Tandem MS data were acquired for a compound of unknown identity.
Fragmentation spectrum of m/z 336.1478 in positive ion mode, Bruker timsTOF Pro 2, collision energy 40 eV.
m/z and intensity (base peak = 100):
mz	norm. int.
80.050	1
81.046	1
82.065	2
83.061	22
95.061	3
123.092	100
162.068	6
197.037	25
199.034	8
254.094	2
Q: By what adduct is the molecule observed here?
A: [M+H]+
Q: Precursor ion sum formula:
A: C17H23ClN3O2+
Q: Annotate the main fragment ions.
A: 197.037 C10H10ClO2+; 123.092 C7H11N2+; 83.061 C4H7N2+
Q: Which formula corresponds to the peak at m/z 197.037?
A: C10H10ClO2+
Q: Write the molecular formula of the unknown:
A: C17H22ClN3O2
Q: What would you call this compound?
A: [2-(8-chloro-2,3-dihydro-1,4-benzodioxin-6-yl)ethyl][1-(1-methyl-1H-imidazol-2-yl)propyl]amine
Q: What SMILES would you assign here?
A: CCC(NCCc1cc(Cl)c2c(c1)OCCO2)c1nccn1C
